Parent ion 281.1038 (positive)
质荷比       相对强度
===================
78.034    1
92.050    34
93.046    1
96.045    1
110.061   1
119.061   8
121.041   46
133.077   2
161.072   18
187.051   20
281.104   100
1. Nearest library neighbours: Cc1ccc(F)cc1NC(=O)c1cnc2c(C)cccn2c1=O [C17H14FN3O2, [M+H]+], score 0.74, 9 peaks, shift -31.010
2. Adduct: [M+H]+
3. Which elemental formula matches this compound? C15H12N4O2
4. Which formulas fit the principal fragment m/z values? 187.051 C10H7N2O2+, 161.072 C9H9N2O+, 121.041 C6H5N2O+, 119.061 C7H7N2+
5. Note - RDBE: 12
6. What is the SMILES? c1ccn2c(=O)c(C(=O)Nc3cccnc3)cnc2c1C
7. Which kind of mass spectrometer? Bruker timsTOF Pro 2
8. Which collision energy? stepped 20/40/60 eV
9. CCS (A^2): 164.5
